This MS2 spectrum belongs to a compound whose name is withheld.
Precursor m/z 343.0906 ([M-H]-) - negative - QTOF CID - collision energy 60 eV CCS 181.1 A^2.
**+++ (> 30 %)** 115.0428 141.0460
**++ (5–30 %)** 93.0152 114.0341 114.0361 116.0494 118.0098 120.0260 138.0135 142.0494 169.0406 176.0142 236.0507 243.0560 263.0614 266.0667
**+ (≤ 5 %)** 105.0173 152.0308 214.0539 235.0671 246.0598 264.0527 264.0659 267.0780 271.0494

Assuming [M-H]-, what neutral mass results? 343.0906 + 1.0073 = 344.0979 Da.
Considering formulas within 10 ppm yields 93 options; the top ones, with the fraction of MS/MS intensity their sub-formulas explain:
C15H15F3N2O4 -1.5 ppm, 91%
C18H14F2N2O3 +1.8 ppm, 94%
C13H18ClFN6S -2.2 ppm, 91%
C10H13FN8O5 -4.1 ppm, 90%
Formula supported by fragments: C18H14F2N2O3, +1.8 ppm, RDBE 12.
Which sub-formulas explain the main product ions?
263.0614 C16H8FN2O-, loss of C2H5FO2
243.0560 C16H7N2O-, loss of C2H6F2O2
169.0406 C10H5N2O-, loss of C8H8F2O2
141.0460 C9H5N2-, loss of C9H8F2O3
118.0098 C7HFN-, loss of C11H12FNO3
115.0428 C8H5N-, loss of C10H8F2NO3
114.0341 C8H4N-, loss of C10H9F2NO3
Match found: C18H14F2N2O3 / COC(=O)C(NC(=O)c1cccc2[nH]ccc12)c1ccc(F)cc1F
Heads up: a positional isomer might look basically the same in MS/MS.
